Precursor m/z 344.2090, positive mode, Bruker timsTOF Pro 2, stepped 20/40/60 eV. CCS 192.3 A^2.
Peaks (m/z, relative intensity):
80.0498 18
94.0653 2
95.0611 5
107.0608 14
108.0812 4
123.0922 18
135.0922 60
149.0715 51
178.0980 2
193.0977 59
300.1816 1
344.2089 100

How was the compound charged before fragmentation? [M+H]+
Proposed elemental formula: C18H25N5O2
Any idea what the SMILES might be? CCn1cnc2c1CCN(C(=O)c1nn(C)c3c1CC(C)OC3C)C2
